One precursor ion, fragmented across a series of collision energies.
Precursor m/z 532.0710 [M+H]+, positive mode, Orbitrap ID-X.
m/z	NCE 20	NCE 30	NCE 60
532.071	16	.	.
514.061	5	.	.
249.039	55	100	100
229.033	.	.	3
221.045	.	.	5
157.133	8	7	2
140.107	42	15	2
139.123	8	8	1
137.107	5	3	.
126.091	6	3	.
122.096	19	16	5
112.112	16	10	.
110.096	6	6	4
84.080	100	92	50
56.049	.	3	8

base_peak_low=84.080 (C5H10N+); base_peak_high=249.039 (C13H6F3NO+)
Q: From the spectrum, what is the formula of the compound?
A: C21H21F3IN3O2
Q: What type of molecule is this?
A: Benzoic acids and derivatives
Q: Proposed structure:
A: O=C(c1ccc(F)c(F)c1Nc1ccc(I)cc1F)N1CC(O)(C2CCCCN2)C1
Q: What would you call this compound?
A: Cobimetinib
